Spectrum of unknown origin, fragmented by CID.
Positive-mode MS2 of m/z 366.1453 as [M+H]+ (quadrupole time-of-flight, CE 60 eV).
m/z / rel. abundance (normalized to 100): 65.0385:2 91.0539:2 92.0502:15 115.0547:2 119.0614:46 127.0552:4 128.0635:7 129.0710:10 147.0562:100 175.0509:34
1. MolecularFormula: C20H19N3O4
2. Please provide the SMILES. Cn1c(=O)[nH]c2ccc(C(=O)N3CC(C(=O)O)C(c4ccccc4)C3)cc21
